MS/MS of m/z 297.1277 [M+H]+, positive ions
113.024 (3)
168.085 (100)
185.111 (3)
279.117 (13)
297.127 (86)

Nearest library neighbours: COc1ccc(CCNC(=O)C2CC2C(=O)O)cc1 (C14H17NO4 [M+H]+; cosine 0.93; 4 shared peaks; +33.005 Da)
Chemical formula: C14H20N2O3S
What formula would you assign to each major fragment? 279.117 C14H19N2O2S+; 185.111 C9H17N2S+; 168.085 C9H14NS+
Functional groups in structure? carboxylic acid, amide, thiazole
Any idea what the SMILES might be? CC(NC(=O)C1CC1C(=O)O)c1nc(C(C)(C)C)cs1
MS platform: Bruker timsTOF Pro 2
Energy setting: 20 eV
CCS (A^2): 164.8
